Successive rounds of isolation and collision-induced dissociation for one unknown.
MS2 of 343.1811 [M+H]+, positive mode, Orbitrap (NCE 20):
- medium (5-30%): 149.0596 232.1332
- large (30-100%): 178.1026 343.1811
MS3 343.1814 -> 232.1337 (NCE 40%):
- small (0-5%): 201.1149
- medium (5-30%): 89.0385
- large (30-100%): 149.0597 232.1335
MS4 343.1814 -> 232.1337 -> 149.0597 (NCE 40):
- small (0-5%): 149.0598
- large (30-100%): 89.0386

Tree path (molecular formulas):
C20H24FN2O2+ -(C6H6FN)-> C14H18NO2+ -(C5H9N)-> C9H9O2+
Q: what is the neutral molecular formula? C20H23FN2O2. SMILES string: COCc1ccc(C(=O)NC2CCCN(c3ccccc3F)C2)cc1.
